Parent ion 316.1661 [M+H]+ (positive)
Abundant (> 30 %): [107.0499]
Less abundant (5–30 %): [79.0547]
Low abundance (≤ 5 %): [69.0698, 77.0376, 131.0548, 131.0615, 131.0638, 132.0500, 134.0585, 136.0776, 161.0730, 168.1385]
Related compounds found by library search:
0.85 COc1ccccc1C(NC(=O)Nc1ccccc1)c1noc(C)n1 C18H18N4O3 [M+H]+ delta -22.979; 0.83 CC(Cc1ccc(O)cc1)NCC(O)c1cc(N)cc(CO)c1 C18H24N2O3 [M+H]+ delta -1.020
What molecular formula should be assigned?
C17H21N3O3
Can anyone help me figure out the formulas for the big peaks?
161.0730 C9H9N2O+, 107.0499 C7H7O+, 79.0547 C6H7+, 77.0376 C6H5+, 69.0698 C5H9+
What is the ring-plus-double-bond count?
9
What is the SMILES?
COc1ccccc1C(NC(=O)C1CCCC1)c1noc(C)n1
Which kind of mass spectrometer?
Bruker timsTOF Pro 2
Collision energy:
40 eV
CCS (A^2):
174.3
